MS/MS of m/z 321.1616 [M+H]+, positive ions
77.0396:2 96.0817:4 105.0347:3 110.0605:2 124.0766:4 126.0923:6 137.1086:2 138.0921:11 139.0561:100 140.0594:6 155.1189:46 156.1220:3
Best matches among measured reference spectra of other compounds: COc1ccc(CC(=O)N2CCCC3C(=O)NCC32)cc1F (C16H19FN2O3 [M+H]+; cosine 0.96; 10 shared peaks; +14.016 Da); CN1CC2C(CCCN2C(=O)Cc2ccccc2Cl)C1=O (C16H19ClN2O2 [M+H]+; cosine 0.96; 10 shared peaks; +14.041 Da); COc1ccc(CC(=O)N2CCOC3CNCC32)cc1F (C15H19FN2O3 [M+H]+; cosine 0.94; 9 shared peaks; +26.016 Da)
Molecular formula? C17H21FN2O3
For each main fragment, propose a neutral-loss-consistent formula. 155.1189 C8H15N2O+, 139.0561 C8H8FO+, 126.0923 C7H12NO+, 96.0817 C6H10N+
Proper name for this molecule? (4aR,7aS)-1-[2-(3-fluoro-4-methoxyphenyl)acetyl]-6-methyl-octahydro-1H-pyrrolo[3,4-b]pyridin-5-one
Top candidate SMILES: C(=O)(Cc1ccc(OC)c(F)c1)N1CCCC2C(=O)N(C)CC21
MS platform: Bruker timsTOF Pro 2
Which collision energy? 40 eV
CCS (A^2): 178.5
